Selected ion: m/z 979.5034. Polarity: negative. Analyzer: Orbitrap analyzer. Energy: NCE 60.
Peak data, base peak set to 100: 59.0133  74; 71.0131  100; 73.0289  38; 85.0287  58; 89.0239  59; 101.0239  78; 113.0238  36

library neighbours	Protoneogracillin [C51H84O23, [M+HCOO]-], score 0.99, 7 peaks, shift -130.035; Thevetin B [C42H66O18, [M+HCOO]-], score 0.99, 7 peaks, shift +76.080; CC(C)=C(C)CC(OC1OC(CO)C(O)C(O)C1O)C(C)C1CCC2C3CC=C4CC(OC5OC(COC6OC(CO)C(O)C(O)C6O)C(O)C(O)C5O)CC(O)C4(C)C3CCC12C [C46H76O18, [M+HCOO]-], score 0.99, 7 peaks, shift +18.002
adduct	[M+Cl]-
formula	C48H80O18
fragments	113.0238 C5H5O3-; 101.0239 C4H5O3-; 89.0239 C3H5O3-; 73.0289 C3H5O2-; 59.0133 C2H3O2-
diagnostic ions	113.0238 = hexuronic-acid or hexose ring fragment, 59.0133 = acetate or sugar cross-ring ion
name	Nepasaikosaponin k
smiles	CC1OC(OC2C(COC3OC(CO)C(O)C(O)C3O)OC(OC3CCC4(C)C(CCC5(C)C4CC=C4C6CC(C)(C)CCC6(CO)C(O)CC45C)C3(C)CO)C(O)C2O)C(O)C(O)C1O
